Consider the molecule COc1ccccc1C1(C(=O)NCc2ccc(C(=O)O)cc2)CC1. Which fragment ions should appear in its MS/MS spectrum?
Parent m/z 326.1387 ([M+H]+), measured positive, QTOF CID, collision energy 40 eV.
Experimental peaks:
* 91.0547 -> 999
* 107.0495 -> 340
* 117.0703 -> 115
* 119.0860 -> 192
* 121.0652 -> 101
* 132.0574 -> 157
* 135.0446 -> 368
* 147.0809 -> 391
